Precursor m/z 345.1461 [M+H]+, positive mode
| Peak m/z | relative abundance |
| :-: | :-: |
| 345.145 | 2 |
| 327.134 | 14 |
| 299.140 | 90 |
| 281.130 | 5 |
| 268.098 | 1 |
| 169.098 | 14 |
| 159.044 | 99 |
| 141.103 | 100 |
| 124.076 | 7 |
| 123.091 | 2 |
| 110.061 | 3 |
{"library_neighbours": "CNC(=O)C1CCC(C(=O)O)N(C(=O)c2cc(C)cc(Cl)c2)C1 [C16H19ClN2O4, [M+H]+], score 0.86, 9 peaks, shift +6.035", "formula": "C18H20N2O5", "smiles": "CNC(=O)C1CCC(C(=O)O)N(C(=O)c2coc3c(C)cccc23)C1", "instrument": "Bruker timsTOF Pro 2", "collision_energy": "20 eV"}
